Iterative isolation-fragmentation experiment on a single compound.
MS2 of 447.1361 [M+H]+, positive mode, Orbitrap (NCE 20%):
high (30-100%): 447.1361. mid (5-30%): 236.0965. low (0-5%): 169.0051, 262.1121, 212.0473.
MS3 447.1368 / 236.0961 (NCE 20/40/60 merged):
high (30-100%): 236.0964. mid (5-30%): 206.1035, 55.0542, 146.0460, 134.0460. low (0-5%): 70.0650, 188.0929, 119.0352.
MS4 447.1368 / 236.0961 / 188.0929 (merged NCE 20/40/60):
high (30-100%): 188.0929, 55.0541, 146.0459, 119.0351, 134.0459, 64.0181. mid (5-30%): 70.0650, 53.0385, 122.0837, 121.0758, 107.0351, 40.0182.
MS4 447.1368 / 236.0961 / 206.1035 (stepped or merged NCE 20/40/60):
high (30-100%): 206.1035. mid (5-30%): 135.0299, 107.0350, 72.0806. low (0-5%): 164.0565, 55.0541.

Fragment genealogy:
C20H24ClN6O2S+, minus C10H10ClNO2 gives C10H14N5S+, minus CH4S gives C9H10N5+
1. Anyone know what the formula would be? C20H23ClN6O2S
2. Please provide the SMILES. COc1ccc(Cl)cc1C(=O)NCCn1ncc2c(N3CCCC3)nc(SC)nc21
